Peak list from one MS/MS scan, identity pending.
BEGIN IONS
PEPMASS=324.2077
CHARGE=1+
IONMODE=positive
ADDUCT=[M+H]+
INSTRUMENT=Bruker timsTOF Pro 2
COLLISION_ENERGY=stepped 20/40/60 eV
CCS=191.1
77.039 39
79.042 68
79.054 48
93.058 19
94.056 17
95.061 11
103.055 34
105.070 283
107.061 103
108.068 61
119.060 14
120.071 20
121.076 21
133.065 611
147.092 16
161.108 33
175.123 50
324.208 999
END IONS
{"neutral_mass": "323.1998", "fragments": "133.065 C9H9O+; 108.068 C6H8N2+; 107.061 C6H7N2+; 105.070 C8H9+; 79.042 C5H5N+", "diagnostic_ions": "77.039 = phenyl", "formula": "C20H25N3O", "rdbe": "10", "groups": "amide, aniline nitrogen, benzene ring, pyridine, piperidine", "smiles": "c1cnccc1N1CCC(CNC(=O)c2cc(C)cc(C)c2)CC1"}
